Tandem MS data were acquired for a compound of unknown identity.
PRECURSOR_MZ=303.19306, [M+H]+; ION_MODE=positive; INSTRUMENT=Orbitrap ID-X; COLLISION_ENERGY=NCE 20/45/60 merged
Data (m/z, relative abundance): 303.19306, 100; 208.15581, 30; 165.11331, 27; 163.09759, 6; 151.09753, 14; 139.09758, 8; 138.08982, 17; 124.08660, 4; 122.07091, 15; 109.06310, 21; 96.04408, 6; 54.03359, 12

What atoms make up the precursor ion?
C15H23N6O+
Fragment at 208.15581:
C10H18N5+
Neutral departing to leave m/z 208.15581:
C5H5NO
Molecular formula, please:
C15H22N6O
Number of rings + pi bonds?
8
Functional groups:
tertiary amine, aniline nitrogen, piperazine
Annotated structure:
C1CN(c2ccc(N(C)C)nn2)CCN1Cc1cnoc1C
